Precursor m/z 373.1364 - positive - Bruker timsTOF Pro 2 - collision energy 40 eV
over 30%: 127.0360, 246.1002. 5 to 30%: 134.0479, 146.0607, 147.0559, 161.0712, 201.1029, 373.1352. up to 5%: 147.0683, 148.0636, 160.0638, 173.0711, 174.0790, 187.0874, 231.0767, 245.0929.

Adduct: [M+H]+
Formula: C20H18F2N2O3
Smiles: O=C(OCc1cccc(F)c1F)C1CCN(c2nc3ccccc3o2)CC1
Name: (2,3-difluorophenyl)methyl 1-(1,3-benzoxazol-2-yl)piperidine-4-carboxylate
